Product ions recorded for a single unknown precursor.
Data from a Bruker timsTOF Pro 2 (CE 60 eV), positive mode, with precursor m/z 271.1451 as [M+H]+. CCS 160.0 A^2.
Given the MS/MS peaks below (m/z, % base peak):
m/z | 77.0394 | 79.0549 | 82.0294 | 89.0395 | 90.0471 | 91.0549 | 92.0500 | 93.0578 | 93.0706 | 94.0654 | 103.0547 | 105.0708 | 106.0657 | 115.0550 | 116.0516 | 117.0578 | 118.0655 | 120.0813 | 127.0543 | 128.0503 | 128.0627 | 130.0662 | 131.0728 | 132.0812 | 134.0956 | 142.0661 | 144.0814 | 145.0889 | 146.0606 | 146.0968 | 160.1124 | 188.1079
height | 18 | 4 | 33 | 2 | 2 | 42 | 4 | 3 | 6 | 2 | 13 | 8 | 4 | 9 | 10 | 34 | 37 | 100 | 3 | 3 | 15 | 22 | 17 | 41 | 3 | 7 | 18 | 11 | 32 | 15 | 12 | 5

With [M+H]+ as the ion type, we get M = 271.1451 - 1.0073 = 270.1378.
10 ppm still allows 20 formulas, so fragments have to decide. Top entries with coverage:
C13H19FN2O3 -0.5 ppm, 78%
C16H18N2O2 +3.7 ppm, 98%
C9H15FN8O +9.4 ppm, 99%
C11H16F2N6 -9.7 ppm, 83%
Equal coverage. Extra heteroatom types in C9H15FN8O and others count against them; C16H18N2O2 stands (+3.7 ppm, RDBE 9).
Peak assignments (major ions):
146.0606 C9H8NO+, loss of C7H11NO
132.0812 C9H10N+, loss of C7H9NO2
120.0813 C8H10N+, loss of C8H9NO2
118.0655 C8H8N+, loss of C8H11NO2
117.0578 C8H7N+, loss of C8H12NO2
91.0549 C7H7+, loss of C9H12N2O2; benzyl/tropylium
82.0294 C4H4NO+, loss of C12H15NO
Fragment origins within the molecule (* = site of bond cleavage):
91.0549 *c1cccc(C)c1*
82.0294 *Cc1ccon1
Compound: 1-(9-methyl-2,3,4,5-tetrahydro-1H-1-benzazepin-1-yl)-2-(1,2-oxazol-3-yl)ethan-1-one. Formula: C16H18N2O2. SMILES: Cc1cccc2c1N(C(=O)Cc1ccon1)CCCC2.
